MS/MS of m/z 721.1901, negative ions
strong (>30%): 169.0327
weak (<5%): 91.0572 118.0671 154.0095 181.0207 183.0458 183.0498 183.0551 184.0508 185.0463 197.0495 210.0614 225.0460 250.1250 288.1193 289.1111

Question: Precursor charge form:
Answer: [2M-H]-
Question: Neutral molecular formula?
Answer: C18H19NO5S
Question: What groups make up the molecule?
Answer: carboxylic acid, amide, sulfone, benzene ring
Question: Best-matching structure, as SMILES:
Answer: CCS(=O)(=O)c1ccc(C(=O)N(CC(=O)O)Cc2ccccc2)cc1
Question: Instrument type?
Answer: Bruker timsTOF Pro 2
Question: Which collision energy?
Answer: 60 eV
Question: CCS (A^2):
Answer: 257.8
